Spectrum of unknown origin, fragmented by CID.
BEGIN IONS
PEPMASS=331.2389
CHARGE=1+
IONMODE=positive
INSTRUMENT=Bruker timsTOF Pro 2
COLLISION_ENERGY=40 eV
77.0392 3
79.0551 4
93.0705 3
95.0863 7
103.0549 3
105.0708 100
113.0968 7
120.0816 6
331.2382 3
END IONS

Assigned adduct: [M+H]+. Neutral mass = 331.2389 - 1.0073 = 330.2316 Da.
Candidates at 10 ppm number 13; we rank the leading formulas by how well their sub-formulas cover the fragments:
C20H30N2O2 +2.7 ppm, 100%
C13H27FN8O +7.4 ppm, 98%
C13H30N8S +0.6 ppm, 92%
C15H28F2N6 -8.3 ppm, 92%
Result: C20H30N2O2 (+2.7 ppm, RDBE 7). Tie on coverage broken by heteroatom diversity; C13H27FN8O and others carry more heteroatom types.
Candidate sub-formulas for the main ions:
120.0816 C8H10N+, loss of C12H21NO2
113.0968 C7H13O+, loss of C13H18N2O
105.0708 C8H9+, loss of C12H22N2O2
103.0549 C8H7+, loss of C12H24N2O2
95.0863 C7H11+, loss of C13H20N2O2
93.0705 C7H9+, loss of C13H22N2O2
79.0551 C6H7+, loss of C14H24N2O2
Hence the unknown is N(Cc1cccc(CN2CCCC2)c1)C(=O)C1CCOC1C(C)C, corresponding to C20H30N2O2.
